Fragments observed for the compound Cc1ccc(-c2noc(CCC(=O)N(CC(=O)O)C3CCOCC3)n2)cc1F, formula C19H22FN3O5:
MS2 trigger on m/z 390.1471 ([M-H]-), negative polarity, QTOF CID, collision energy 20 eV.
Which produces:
{"peakList": [[156.104, 0.08, "C8H14NO2-"], [158.082, 0.86, "C7H12NO3-"], [187.067, 0.02, "C11H8FN2-"], [190.055, 0.08, "C10H7FN2O-"], [231.058, 0.14, "C12H8FN2O2-"], [346.159, 0.44, "C18H21FN3O3-"], [390.147, 1.00, "C19H21FN3O5-"]]}
CCS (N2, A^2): 205.3
